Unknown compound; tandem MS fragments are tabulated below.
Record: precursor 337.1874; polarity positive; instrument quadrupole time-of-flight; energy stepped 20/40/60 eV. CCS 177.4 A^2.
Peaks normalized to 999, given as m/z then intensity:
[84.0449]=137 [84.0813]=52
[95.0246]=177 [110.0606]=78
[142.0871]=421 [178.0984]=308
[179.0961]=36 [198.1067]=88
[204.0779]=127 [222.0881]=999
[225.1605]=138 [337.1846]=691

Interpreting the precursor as [M+H]+ gives M = 337.1874 - 1.0073, i.e. 336.1801 Da.
Filtering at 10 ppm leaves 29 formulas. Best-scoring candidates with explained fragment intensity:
C16H24N4O4 +1.1 ppm, 100%
C14H29N2O5P -3.8 ppm, 93%
C15H27F2N2O2P +6.8 ppm, 100%
C14H23F3N4O2 +8.4 ppm, 83%
C12H20N10O2 +9.1 ppm, 97%
Tie-break: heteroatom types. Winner C16H24N4O4 (+1.1 ppm, RDBE 7); runner-up C15H27F2N2O2P needs more element kinds.
What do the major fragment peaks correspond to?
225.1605 C12H21N2O2+, loss of C4H4N2O2
222.0881 C10H12N3O3+, loss of C6H13NO
204.0779 C10H10N3O2+, loss of C6H15NO2
178.0984 C9H12N3O+, loss of C7H13NO3
142.0871 C7H12NO2+, loss of C9H13N3O2
95.0246 C4H3N2O+, loss of C12H22N2O3
84.0449 C4H6NO+, loss of C12H19N3O3
Fragment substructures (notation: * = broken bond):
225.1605 *C1CCN(C(=O)N2CC(C)OC(C)C2)CC1
222.0881 *C(=O)N1CCC(n2ccc(C(=O)O)n2)CC1
204.0779 *C(=O)c1ccn(C2CCN(C(*)=O)CC2)n1
142.0871 *C(=O)N1CC(C)OC(C)C1
This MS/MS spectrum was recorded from CC1CN(C(=O)N2CCC(n3ccc(C(=O)O)n3)CC2)CC(C)O1, which has the formula C16H24N4O4.
Spatial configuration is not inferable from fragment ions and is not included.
